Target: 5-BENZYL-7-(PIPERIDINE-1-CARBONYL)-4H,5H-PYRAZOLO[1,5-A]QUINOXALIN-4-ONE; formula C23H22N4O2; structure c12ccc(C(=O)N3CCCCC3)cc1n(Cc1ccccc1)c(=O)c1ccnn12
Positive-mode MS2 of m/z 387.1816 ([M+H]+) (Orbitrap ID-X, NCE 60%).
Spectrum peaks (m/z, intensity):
>30%: m/z 91.0541 [C7H7+]
5-30%: m/z 69.0697 [C5H9+] 302.0923 [C18H12N3O2+] 248.0818 112.0755 [C6H10NO+]
<5%: m/z 219.0918 212.0457 [C11H6N3O2+] 65.0385 [C5H5+] 84.0806 [C5H10N+]
